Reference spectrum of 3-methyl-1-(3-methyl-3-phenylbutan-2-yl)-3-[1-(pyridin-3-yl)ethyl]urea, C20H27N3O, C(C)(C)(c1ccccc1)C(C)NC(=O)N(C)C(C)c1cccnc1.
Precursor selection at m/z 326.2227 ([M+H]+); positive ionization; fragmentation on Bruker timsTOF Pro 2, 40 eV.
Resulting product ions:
>30%:
137.108 / 108.081 / 106.066 / 80.050
5-30%:
326.222 / 163.087 / 135.092 / 122.084 / 121.077 / 120.081 / 105.071 / 93.058 / 91.055
<5%:
180.114 / 82.065 / 79.055 / 75.055
Collision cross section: 176.5
